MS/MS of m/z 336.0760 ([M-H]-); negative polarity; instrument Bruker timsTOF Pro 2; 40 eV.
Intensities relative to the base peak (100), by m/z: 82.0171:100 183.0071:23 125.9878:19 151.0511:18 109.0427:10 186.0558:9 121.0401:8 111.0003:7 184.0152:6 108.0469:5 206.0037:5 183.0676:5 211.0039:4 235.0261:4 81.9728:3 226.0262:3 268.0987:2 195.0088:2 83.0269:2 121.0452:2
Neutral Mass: 337.0829
Precursor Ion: C15H15ClN3O4-
Fragments: 186.0558 C11H8NO2-, 151.0511 C7H7N2O2-, 121.0401 C6H5N2O-, 111.0003 C6H4Cl-, 108.0469 C6H6NO-
Formula: C15H16ClN3O4
Rdbe: 9
Smiles: COc1ccc(C(=O)NC2COCC2Oc2cn[nH]c2)cc1Cl
